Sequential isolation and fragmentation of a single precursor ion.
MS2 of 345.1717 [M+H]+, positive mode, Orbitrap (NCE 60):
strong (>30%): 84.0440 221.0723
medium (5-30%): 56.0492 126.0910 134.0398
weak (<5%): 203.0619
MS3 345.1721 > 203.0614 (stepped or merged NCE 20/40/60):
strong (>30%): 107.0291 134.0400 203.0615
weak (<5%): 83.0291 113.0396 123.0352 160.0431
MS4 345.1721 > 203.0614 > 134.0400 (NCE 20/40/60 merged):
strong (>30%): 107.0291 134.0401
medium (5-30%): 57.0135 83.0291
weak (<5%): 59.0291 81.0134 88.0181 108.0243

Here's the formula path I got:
C18H22FN4O2+ -(C7H14N2O)-> C11H8FN2O+
{"formula": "C18H21FN4O2", "smiles": "CC(C)N1CC(NC(=O)c2cc(-c3ccc(F)cc3)n(C)n2)CC1=O", "name": "5-(4-fluorophenyl)-1-methyl-N-[5-oxo-1-(propan-2-yl)pyrrolidin-3-yl]-1H-pyrazole-3-carboxamide"}
